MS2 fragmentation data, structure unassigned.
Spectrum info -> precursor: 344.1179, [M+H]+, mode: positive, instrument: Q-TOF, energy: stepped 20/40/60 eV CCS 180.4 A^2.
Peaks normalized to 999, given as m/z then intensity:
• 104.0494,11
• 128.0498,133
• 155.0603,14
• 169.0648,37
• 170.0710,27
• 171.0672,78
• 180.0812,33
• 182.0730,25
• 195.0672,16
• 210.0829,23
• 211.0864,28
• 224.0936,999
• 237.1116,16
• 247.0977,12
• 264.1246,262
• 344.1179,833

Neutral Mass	343.1103
Formula	C16H17N5O2S
Rdbe	11
Groups	aniline nitrogen; benzene ring; pyrrolidine; pyrimidine
Smiles	CS(=O)(=O)C1CCN(c2cc(-c3ccccc3)nc3ncnn23)C1
